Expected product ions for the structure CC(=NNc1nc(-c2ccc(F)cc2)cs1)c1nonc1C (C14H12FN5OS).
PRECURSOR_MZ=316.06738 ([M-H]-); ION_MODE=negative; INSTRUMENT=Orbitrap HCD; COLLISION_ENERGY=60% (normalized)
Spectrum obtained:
M/Z       intensity
41.99800  605
57.97510  35
70.98288  305
151.00144 153
175.99647 26
178.01240 63
191.00756 244
192.01536 999
